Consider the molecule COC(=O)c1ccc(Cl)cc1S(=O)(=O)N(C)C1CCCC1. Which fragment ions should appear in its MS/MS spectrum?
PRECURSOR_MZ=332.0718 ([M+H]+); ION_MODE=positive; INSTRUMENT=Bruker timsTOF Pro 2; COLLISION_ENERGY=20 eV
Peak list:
dominant, >30%:
231.9836,232.9675
intermediate, 5-30%:
133.0652
minor, <5%:
264.0097
CCS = 167.1
